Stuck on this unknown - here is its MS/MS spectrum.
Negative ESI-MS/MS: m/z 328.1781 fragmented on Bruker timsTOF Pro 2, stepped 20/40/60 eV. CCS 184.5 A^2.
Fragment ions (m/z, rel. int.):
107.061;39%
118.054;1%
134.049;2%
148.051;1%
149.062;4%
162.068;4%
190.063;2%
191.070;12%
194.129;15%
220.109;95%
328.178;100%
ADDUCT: [M-H]-
FORMULA: C17H23N5O2
SMILES: CCn1nc(C)c(C(=O)N(C)CC(=O)Nc2cc(C)ccn2)c1C
